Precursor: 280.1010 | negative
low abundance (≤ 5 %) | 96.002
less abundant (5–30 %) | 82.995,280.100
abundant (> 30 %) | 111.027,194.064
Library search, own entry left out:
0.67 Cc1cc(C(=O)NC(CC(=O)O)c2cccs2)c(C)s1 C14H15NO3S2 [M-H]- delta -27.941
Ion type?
[M-H]-
Which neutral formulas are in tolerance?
C14H19NO3S (-1.0 ppm), C12H13F2N5O (-1.9 ppm), C9H14F3N5O2 (-6.0 ppm); 22 CHNOPSFCl formulas within 10 ppm
Based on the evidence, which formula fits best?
C14H19NO3S
Which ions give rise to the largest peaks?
194.064 C10H12NOS-, 111.027 C6H7S-, 82.995 C4H3S-
Which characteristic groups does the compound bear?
carboxylic acid; amide; thiophene
Deduced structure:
O=C(c1sccc1CC)N(CC(C)C(=O)O)C1CC1
Instrument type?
Bruker timsTOF Pro 2
CE:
20/40/60 eV combined
Collision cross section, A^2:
175.6
